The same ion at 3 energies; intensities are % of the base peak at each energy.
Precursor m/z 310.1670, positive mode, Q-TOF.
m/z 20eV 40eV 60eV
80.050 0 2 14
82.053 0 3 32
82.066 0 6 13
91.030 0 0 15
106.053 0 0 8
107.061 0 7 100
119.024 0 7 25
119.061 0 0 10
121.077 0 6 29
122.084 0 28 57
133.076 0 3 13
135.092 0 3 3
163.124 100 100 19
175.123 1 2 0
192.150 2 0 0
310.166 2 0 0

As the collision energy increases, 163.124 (C10H15N2+) gives way to 107.061 (C6H7N2+) as the dominant ion.
{"adduct": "[M+H]+", "fragments": "163.124 C10H15N2+, 133.076 C8H9N2+, 122.084 C7H10N2+, 121.077 C7H9N2+, 119.024 C6H3N2O+, 107.061 C6H7N2+, 91.030 C5H3N2+, 82.066 C5H8N+", "formula": "C17H19N5O", "name": "5-[2-(1-cyclopropyl-1H-imidazol-2-yl)-3,3-dimethylazetidine-1-carbonyl]-1H-pyrrole-2-carbonitrile", "smiles": "CC1(C)CN(C(=O)c2ccc(C#N)[nH]2)C1c1nccn1C1CC1"}
